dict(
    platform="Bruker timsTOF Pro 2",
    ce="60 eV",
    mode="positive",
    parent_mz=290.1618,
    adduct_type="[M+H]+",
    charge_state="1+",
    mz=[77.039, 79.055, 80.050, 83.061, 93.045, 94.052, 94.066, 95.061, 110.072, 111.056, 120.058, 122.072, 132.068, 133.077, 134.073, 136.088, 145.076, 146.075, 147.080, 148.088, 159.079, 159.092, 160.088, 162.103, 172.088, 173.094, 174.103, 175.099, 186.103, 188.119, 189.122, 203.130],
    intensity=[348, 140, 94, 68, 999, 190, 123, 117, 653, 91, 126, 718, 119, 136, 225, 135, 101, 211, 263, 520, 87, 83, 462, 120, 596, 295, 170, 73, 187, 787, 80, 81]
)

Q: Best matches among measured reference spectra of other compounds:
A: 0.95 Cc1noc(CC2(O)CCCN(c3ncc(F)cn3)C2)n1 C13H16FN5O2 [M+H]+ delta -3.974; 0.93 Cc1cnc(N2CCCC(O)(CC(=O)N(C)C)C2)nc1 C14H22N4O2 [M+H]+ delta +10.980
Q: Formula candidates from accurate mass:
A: C14H19N5O2 (+2.2 ppm), C12H24N3O3P (-3.5 ppm), C13H24ClN3O2 (-4.1 ppm), C9H20ClN9 (+5.2 ppm); 12 CHNOPSFCl formulas within 10 ppm
Q: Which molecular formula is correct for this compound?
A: C14H19N5O2
Q: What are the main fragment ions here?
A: 188.119 C11H14N3+, 122.072 C6H8N3+, 93.045 C5H5N2+
Q: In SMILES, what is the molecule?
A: c1(C)cnc(N2CCCC(O)(Cc3nc(C)no3)C2)nc1
